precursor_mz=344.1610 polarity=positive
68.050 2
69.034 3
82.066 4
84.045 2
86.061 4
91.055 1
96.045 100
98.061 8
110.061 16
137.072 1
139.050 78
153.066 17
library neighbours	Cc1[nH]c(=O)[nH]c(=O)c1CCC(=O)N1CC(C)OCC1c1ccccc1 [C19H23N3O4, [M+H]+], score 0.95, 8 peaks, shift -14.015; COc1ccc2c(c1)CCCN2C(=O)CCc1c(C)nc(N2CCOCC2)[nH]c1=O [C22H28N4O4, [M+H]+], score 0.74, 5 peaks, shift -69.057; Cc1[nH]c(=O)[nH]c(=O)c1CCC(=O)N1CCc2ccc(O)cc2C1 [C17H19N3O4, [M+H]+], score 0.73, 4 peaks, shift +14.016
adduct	[M+H]+
candidate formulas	C18H21N3O4 (+1.5 ppm), C10H26ClN7O2S (-5.8 ppm), C11H26N3O7P (+8.4 ppm); 52 CHNOPSFCl formulas within 10 ppm
formula	C18H21N3O4
smiles	Cc1[nH]c(=O)[nH]c(=O)c1CCC(=O)N1CCOCC1c1ccccc1
instrument	Bruker timsTOF Pro 2
collision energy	60 eV
ccs	183.2
